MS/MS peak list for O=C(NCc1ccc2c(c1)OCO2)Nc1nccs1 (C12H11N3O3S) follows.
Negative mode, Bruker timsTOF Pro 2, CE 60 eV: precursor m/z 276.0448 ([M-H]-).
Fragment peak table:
INTENSE (>30%): 65.014, 99.003 [C3H3N2S-] | MODERATE (5-30%): 64.007
